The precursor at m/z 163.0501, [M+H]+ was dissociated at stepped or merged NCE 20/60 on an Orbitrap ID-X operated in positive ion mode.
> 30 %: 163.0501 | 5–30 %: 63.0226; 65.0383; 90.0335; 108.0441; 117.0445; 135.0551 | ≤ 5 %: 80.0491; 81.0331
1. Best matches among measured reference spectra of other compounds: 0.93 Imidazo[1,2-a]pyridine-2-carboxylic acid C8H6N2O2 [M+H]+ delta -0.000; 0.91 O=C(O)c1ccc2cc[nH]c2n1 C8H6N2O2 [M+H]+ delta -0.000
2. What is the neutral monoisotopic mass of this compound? 162.0429
3. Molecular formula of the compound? C8H6N2O2
4. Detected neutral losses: CO (carbon monoxide) to 135.0551; CH2O2 (formic acid (or H2O + CO)) to 117.0445
5. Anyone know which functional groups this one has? carboxylic acid, pyridine, imidazole
6. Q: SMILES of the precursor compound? O=C(O)c1cccn2ccnc12
